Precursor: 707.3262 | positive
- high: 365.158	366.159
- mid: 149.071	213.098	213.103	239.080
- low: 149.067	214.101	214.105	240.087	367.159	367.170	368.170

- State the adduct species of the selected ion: [2M+Na]+
- Best-fit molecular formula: C18H22N4O3
- What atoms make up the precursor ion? C36H44N8NaO6+
- Canonical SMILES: Cc1ccc(N2CCC(NC(=O)NCc3nc(C)c(C)o3)C2=O)cc1
- Which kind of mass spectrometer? Bruker timsTOF Pro 2
- Collision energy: 60 eV
- Collision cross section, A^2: 249.4
